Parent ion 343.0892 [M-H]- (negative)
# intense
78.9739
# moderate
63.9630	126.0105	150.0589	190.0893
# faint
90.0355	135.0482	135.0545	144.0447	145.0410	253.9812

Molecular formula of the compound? C15H21ClN2O3S. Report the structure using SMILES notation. CC(C)(C)CS(=O)(=O)NC1CC(=O)N(c2ccccc2Cl)C1. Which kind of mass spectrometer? Bruker timsTOF Pro 2. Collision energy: 60 eV. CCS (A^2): 182.6.
